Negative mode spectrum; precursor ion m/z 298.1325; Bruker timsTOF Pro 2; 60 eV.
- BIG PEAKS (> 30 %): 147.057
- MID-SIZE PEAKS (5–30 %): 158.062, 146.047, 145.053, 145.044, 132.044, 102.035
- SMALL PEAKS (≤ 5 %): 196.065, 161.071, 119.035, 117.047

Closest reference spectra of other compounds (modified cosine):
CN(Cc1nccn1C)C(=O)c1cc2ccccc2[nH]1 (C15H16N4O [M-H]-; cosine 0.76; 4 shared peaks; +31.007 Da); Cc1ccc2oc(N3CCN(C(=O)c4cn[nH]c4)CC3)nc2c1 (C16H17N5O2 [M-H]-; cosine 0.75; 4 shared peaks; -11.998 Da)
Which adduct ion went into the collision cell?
[M-H]-
Formula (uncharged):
C15H17N5O2
Determine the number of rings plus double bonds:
10
Structure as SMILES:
Cc1ccc2oc(N3CCC(c4nc(=O)[nH][nH]4)CC3)nc2c1
